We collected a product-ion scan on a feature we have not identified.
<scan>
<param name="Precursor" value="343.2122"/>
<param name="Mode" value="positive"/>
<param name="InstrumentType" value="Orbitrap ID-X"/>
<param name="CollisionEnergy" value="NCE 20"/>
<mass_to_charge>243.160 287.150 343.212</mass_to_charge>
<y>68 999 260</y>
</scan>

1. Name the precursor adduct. [M+H]+
2. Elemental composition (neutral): C19H26N4O2
3. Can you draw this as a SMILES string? Cc1cc(N2CCN(C(=O)OC(C)(C)C)CC2)n(-c2ccccc2)n1
